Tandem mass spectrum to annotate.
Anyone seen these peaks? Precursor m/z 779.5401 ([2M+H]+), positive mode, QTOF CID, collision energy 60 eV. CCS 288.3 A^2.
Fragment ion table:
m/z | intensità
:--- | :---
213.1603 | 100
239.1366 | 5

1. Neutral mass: 389.2678
2. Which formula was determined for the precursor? C44H71N6O6+
3. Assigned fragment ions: 213.1603 C11H21N2O2+
4. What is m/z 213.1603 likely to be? C11H21N2O2+
5. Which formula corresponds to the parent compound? C22H35N3O3
6. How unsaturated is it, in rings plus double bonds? 7
7. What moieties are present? amide; urea; pyrrolidine
8. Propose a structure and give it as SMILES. O=C(NCCC(=O)N1CCC2(CCCOC2)C1)NC12CC3CC(CC(C3)C1)C2
